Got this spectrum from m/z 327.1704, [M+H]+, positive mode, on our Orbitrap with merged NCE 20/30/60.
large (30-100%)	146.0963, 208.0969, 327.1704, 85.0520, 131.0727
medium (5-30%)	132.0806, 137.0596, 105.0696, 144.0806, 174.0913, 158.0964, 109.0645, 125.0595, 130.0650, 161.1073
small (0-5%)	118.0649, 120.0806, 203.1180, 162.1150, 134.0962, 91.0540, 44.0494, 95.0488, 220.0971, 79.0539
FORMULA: C19H22N2O3
FRAGMENTS: 208.0969 C11H14NO3+; 146.0963 C10H12N+; 85.0520 C4H7NO+
SMILES: COc1cccc(OCC(=O)N2CCN(C)c3ccccc3C2)c1
